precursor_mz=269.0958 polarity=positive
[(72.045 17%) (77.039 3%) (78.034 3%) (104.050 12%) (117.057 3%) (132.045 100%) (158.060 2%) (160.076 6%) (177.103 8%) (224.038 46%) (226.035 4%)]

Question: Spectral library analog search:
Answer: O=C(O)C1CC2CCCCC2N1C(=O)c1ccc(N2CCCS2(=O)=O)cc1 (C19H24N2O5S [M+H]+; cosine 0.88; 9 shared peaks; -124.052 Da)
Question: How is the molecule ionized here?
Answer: [M+H]+
Question: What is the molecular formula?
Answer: C12H16N2O3S
Question: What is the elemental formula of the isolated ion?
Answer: C12H17N2O3S+
Question: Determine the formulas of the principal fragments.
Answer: 224.038 C10H10NO3S+, 177.103 C10H13N2O+, 132.045 C8H6NO+, 104.050 C7H6N+, 72.045 C3H6NO+
Question: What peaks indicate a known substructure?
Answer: 77.039 = phenyl
Question: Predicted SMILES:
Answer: N(C)(C)C(=O)c1ccc(N2CCCS2(=O)=O)cc1
Question: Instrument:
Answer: Bruker timsTOF Pro 2
Question: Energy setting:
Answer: 40 eV
Question: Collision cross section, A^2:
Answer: 162.1
